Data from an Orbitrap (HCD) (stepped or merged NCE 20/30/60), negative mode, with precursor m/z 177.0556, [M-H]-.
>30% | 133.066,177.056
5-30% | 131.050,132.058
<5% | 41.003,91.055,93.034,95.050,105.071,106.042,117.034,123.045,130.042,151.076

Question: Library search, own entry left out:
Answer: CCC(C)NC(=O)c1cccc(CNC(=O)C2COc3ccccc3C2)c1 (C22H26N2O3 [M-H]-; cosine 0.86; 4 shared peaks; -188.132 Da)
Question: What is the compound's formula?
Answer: C10H10O3
Question: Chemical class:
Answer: Benzofuranones
Question: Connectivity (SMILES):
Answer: c1cc(O)cc2c1C(CC)OC2=O
Question: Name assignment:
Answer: 3-ethyl-6-hydroxyphthalide
Question: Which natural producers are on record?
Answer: Curvularia lunata
